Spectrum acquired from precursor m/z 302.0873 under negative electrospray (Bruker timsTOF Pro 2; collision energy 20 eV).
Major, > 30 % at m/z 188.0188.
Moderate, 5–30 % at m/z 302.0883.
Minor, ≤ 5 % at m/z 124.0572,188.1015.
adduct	[M-H]-
formula	C13H18FNO4S
precursor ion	C13H17FNO4S-
fragments	188.0188 C7H7FNO2S-
smiles	Cc1cc(F)cc(S(=O)(=O)NCC(C(=O)O)C(C)C)c1
